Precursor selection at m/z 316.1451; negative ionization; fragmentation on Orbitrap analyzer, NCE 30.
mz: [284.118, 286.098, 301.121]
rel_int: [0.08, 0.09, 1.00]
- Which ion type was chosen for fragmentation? [M-H]-
- Candidate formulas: C10H17F2N9O (-0.1 ppm), C12H23N5O3S (+0.7 ppm), C20H19N3O (-1.4 ppm), C10H25FN3O5P (+2.5 ppm); 14 CHNOPSFCl formulas within 5 ppm
- Which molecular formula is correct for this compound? C20H19N3O
- What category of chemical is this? Substituted pyrroles
- Write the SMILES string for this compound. COc1cc(=C2C=c3ccccc3=N2)[nH]c1=Cc1[nH]c(C)cc1C
- Assigned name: Obatoclax
